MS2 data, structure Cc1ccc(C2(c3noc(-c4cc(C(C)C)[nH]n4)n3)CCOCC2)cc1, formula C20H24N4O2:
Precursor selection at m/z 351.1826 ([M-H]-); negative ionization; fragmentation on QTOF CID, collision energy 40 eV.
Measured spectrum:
strong (>30%): 150.067 351.184 [C20H23N4O2-] 135.044 134.036
medium (5-30%): 134.072 161.047 [C7H5N4O-] 215.119 [C13H15N2O-] 157.077 [C10H9N2-] 176.070 93.046 [C5H5N2-]
weak (<5%): 175.062 [C8H7N4O-] 148.051 [C7H6N3O-]
Ion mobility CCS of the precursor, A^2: 199.1
